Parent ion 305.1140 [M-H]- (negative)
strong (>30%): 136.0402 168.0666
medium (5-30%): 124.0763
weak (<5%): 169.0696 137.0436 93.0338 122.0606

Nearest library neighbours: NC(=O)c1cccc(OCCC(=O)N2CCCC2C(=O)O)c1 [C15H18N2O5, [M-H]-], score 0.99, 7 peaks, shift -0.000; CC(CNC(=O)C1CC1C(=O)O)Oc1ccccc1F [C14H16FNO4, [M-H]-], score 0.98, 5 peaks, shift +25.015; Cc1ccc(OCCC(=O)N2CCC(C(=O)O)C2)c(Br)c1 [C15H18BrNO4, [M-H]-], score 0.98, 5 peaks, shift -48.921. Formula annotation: C15H18N2O5. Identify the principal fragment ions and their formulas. 168.0666 C8H10NO3-, 136.0402 C7H6NO2-, 124.0763 C7H10NO-, 122.0606 C7H8NO-, 93.0338 C6H5O-. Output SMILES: NC(=O)c1ccc(OCCC(=O)N2CCCC2C(=O)O)cc1. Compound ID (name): 1-[3-(4-carbamoylphenoxy)propanoyl]pyrrolidine-2-carboxylic acid. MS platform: Bruker timsTOF Pro 2. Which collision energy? 20 eV. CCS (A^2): 239.4.
